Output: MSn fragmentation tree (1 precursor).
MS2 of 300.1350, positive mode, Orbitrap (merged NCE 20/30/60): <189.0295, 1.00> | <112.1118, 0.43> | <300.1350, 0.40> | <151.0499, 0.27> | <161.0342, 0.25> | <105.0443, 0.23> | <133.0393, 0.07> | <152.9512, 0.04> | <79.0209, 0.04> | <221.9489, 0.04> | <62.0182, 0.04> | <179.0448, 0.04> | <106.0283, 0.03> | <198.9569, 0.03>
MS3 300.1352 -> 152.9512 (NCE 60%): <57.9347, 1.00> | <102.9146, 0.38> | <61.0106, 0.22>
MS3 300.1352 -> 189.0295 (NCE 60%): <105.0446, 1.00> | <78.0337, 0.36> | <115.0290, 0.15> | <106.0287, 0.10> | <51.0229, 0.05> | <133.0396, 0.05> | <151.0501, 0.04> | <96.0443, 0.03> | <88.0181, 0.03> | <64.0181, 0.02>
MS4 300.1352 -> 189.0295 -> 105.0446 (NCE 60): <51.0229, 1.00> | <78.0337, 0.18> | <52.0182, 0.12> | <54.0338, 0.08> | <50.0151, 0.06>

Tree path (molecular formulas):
C16H18N3O3+ -(C7H13N)-> C9H5N2O3+
Anyone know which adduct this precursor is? [M+H-H2O]+
Predicted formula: C16H19N3O4
Compound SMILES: CC(C)(O)C1CCCN1C(=O)c1ccc2[nH]c(=O)c(=O)[nH]c2c1
